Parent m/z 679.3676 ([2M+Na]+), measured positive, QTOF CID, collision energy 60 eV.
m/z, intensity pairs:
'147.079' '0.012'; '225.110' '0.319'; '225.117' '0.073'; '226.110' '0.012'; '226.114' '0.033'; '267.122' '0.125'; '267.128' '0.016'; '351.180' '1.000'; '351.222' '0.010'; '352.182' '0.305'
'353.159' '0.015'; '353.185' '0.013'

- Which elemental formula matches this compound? C18H24N4O2
- Structure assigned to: 2-[4-(3-cyclopropyl-3-hydroxybutanoyl)-1,4-diazepan-1-yl]pyridine-3-carbonitrile
- Molecular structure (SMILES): CC(O)(CC(=O)N1CCCN(c2ncccc2C#N)CC1)C1CC1
